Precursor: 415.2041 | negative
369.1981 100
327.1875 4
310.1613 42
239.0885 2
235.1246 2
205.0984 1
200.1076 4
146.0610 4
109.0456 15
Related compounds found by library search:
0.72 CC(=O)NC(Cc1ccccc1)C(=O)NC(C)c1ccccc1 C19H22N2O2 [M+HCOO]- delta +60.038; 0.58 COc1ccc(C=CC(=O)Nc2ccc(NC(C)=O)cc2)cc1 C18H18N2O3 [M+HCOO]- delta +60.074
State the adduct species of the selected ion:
[M+HCOO]-
What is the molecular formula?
C22H27FN2O2
Precursor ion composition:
C23H28FN2O4-
Determine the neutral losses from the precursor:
CH2O2 (formic acid from the adduct) to 369.1981
Present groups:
amide, benzene ring, aryl fluoride
Propose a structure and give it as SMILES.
CC(=O)NC(Cc1ccccc1)C(=O)NC(Cc1ccc(F)cc1)C(C)C
Which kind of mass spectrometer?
Bruker timsTOF Pro 2
Energy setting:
stepped 20/40/60 eV
Collision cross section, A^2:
196.6
